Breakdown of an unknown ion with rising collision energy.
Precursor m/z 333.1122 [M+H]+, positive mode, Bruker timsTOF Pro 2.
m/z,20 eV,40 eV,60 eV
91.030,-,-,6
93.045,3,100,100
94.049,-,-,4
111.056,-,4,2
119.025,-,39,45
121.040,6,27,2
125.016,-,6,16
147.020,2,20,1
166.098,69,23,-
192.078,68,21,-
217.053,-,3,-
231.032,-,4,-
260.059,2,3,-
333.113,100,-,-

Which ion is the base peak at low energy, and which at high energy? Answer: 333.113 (C16H18ClN4O2+) and 93.045 (C5H5N2+), respectively.
What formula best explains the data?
C16H17ClN4O2
What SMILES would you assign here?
CN(C)C(=O)c1cc(NC(=O)NCc2cccc(Cl)c2)ccn1
Chemical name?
4-({[(3-chlorophenyl)methyl]carbamoyl}amino)-N,N-dimethylpyridine-2-carboxamide
